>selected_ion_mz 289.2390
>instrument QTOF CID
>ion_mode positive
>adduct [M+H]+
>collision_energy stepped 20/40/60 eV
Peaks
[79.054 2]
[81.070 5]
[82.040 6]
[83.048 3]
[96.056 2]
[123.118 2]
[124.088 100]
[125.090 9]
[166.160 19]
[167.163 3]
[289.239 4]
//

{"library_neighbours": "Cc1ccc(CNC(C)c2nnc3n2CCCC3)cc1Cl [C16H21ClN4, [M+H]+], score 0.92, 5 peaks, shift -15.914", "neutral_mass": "288.2314", "candidate_formulas": "C17H28N4 (+1.1 ppm), C14H29FN4O (-2.8 ppm), C16H33ClN2 (-5.2 ppm), C16H32O4 (+5.8 ppm)", "formula": "C17H28N4", "precursor_ion": "C17H29N4+", "smiles": "CC1=CCCC(C)C1CNC(C)c1nnc2n1CCCC2"}
